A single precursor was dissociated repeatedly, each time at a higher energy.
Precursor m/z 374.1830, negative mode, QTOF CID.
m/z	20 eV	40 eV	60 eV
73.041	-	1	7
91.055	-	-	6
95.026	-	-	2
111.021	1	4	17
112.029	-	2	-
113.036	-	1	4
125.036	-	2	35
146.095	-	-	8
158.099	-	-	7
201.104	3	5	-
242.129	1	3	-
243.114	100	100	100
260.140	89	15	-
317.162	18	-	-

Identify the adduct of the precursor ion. [M-H]-
What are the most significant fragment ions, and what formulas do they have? 317.162 C16H21N4O3-, 260.140 C14H18N3O2-, 243.114 C14H15N2O2-, 125.036 C5H5N2O2-, 111.021 C4H3N2O2-
Which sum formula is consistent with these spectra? C18H25N5O4
Suggested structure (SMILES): CNC(=O)NC(=O)CN(CC(=O)NC(=O)NC)CC1(c2ccccc2)CC1
